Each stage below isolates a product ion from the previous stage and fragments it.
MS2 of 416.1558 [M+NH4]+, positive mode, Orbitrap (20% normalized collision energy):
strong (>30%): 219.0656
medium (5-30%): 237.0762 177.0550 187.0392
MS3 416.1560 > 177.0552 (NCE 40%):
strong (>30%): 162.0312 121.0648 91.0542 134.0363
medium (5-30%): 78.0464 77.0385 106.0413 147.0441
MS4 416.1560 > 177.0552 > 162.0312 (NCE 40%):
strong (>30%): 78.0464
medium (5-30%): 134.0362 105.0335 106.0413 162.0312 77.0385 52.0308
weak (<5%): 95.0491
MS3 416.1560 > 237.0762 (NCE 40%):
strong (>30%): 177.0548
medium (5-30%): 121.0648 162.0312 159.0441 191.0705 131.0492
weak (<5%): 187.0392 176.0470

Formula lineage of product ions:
C18H26NO10+ -(C8H17NO7)-> C10H9O3+ -(CH3)-> C9H6O3+
C18H26NO10+ -(C6H13NO5)-> C12H13O5+
Composition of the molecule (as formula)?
C18H22O10
Propose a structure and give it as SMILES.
o1ccc2c(OC3OC(CO)C(O)C(O)C3O)c(CCC(=O)O)c(OC)cc12
